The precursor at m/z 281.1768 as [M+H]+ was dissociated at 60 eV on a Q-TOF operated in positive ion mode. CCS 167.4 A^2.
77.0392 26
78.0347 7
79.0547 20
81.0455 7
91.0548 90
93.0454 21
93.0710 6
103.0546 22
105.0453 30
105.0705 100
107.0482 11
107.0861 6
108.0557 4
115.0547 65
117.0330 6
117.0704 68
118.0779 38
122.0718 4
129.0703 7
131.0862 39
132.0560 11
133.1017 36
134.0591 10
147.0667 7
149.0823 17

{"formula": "C17H20N4", "fragments": "133.1017 C10H13+; 131.0862 C10H11+; 118.0779 C9H10+; 117.0704 C9H9+; 115.0547 C9H7+; 105.0705 C8H9+; 105.0453 C6H5N2+; 91.0548 C7H7+", "smiles": "Cc1ccc(C(C)N(C)c2nc(C)cc(C#N)n2)c(C)c1", "name": "2-{[1-(2,4-dimethylphenyl)ethyl](methyl)amino}-6-methylpyrimidine-4-carbonitrile"}
